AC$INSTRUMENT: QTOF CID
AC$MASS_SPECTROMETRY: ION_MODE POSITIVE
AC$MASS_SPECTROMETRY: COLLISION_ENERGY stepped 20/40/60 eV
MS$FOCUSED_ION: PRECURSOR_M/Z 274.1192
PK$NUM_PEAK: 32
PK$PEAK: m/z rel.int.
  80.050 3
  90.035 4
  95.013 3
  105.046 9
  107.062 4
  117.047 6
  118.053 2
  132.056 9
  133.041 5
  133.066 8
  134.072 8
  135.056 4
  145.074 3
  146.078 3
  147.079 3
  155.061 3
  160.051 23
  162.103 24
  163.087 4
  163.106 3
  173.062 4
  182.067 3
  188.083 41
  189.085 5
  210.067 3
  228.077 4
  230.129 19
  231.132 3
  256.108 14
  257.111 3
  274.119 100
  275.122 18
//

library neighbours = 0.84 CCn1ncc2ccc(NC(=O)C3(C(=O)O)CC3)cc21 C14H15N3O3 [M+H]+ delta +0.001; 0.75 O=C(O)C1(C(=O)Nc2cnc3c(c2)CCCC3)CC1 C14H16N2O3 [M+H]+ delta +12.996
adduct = [M+H]+
candidate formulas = C7H21ClN5O2P (-0.8 ppm), C9H18F3N3OS (-1.3 ppm), C14H15N3O3 (+2.1 ppm), C9H21F2N3S2 (-9.4 ppm); 24 CHNOPSFCl formulas within 10 ppm
formula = C14H15N3O3
fragments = 256.108 C14H14N3O2+, 230.129 C13H16N3O+, 188.083 C10H10N3O+, 162.103 C9H12N3+, 160.051 C8H6N3O+
smiles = CCn1cc2ccc(NC(=O)C3(C(=O)O)CC3)cc2n1
